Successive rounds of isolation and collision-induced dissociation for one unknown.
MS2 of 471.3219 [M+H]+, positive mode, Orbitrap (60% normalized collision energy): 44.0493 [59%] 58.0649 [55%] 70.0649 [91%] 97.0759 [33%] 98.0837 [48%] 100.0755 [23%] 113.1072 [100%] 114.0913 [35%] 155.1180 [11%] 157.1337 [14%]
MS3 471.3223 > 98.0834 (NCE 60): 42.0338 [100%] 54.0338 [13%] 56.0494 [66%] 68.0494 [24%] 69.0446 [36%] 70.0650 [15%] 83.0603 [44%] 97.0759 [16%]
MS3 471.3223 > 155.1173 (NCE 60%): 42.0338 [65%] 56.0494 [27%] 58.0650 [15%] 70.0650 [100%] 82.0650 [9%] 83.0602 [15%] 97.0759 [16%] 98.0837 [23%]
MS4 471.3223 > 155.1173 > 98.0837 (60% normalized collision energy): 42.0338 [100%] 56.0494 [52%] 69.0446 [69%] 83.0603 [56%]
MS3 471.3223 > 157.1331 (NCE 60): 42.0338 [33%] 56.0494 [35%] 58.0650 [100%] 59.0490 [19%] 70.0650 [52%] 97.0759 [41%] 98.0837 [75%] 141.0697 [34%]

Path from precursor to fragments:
C28H43N2O4+ -(C23H33O4)-> C5H10N2+
C28H43N2O4+ -(C20H28O3)-> C8H15N2O+ -(C3H5O)-> C5H10N2+
C28H43N2O4+ -(C20H26O3)-> C8H17N2O+
Which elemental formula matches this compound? C28H42N2O4
Assigned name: 1-{4-[2-hydroxy-3-(mesityloxy)propyl]-1-piperazinyl}-3-(mesityloxy)-2-propanol
Deduced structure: Cc1cc(C)c(OCC(O)CN2CCN(CC(O)COc3c(C)cc(C)cc3C)CC2)c(C)c1
